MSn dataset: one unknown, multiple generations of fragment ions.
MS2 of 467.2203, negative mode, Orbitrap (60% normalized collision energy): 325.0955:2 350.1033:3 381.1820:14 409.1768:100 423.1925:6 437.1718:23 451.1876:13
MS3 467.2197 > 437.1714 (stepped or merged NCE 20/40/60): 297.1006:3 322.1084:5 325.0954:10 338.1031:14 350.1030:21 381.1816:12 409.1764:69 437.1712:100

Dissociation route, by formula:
C27H27N6O2- -(C2H6)-> C25H21N6O2-
Q: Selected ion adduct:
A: [M-H]-
Q: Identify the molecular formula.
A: C27H28N6O2
Q: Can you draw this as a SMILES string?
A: COc1ccc(-c2nc3ccc(-c4nc5ccc(N6CCN(C)CC6)cc5[nH]4)cc3[nH]2)cc1OC
